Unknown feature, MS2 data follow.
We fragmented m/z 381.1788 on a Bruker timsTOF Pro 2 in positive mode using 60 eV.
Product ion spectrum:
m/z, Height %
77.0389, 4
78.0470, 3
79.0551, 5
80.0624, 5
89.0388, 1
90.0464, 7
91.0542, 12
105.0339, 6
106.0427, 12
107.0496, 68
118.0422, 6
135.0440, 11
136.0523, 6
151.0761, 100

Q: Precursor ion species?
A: [M+Na]+
Q: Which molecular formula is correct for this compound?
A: C20H26N2O4
Q: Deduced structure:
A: COc1ccc(COC(=O)c2cc(C3CC3)n(C(C)(C)C)n2)cc1OC
